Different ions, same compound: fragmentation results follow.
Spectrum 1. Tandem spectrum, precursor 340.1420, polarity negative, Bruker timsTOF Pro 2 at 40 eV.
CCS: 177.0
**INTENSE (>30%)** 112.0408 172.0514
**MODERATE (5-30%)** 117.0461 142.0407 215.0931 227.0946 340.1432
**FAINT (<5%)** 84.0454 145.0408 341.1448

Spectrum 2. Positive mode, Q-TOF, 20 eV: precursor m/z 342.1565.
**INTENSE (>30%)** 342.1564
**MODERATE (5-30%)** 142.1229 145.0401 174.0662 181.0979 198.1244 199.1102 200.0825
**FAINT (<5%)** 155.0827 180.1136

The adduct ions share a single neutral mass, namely 341.1493 from 340.1420 as [M-H]-, 341.1492 from 342.1565 as [M+H]+.
formula	C17H19N5O3
fragments	from the [M-H]- precursor, 215.0931 C11H11N4O-, 172.0514 C9H6N3O-, 142.0407 C8H4N3-, 117.0461 C7H5N2-, 112.0408 C5H6NO2-
smiles	C(=O)(NC)C1CC(=O)N(C2CN(C(=O)c3c[nH]c4cccnc34)C2)C1
name	N-methyl-5-oxo-1-(1-{1H-pyrrolo[3,2-b]pyridine-3-carbonyl}azetidin-3-yl)pyrrolidine-3-carboxamide
